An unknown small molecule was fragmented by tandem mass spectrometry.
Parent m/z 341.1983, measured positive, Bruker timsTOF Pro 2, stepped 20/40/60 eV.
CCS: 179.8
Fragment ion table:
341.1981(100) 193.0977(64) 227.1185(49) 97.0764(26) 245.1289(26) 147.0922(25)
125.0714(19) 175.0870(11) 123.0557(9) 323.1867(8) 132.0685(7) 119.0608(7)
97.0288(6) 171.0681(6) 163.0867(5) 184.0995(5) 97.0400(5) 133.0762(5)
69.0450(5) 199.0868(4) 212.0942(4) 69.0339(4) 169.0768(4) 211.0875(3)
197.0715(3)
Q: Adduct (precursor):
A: [M+H]+
Q: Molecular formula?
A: C19H24N4O2
Q: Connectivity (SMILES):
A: CCn1ccnc1C1OCCC1C(=O)N1CCN(C)c2ccccc21
